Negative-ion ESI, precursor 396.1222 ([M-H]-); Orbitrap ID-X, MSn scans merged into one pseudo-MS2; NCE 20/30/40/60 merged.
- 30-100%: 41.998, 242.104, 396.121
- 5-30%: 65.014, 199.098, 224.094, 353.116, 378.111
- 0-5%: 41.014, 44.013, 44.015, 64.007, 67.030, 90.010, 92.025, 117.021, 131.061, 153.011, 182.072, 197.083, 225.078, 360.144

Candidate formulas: C20H28ClNOS2 (-1.5 ppm), C16H25ClFNO7 (-2.2 ppm), C20H20ClN5O2 (-2.7 ppm), C18H19ClF3N5 (+3.4 ppm); 71 CHNOPSFCl formulas within 5 ppm. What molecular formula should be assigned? C20H20ClN5O2. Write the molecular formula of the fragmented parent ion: C20H19ClN5O2-. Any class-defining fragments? 41.998 = cyanate. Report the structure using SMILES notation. NC(=O)c1cnc(NCCc2ccc(O)c(Cl)c2)nc1NCc1ccccc1.
